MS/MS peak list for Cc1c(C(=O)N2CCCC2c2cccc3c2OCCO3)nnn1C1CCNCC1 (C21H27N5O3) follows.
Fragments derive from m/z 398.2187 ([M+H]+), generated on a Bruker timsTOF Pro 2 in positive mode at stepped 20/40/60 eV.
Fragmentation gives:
82.0651 (22) (C5H8N+),
84.0809 (61) (C5H10N+),
136.0759 (10) (C8H10NO+),
179.0928 (14) (C8H11N4O+),
189.0914 (46) (C12H13O2+),
190.0899 (15),
218.0818 (18) (C12H12NO3+),
220.0964 (9) (C12H14NO3+),
262.1661 (34) (C13H20N5O+),
272.1282 (13),
287.1392 (16),
301.1549 (40),
315.1449 (19) (C16H19N4O3+),
398.2190 (100) (C21H28N5O3+)
Ion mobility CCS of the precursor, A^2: 197.1
